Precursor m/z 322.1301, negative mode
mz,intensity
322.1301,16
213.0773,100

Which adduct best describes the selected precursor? [M-H]-
Write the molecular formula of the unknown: C17H17N5O2
Interpreted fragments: 213.0773 C11H9N4O-
Deduced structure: o1nc(C)c(CN2CC(O)=C(c3nc4ccccc4[nH]3)C2=N)c1C
MS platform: Orbitrap ID-X
Energy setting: 20% (normalized)
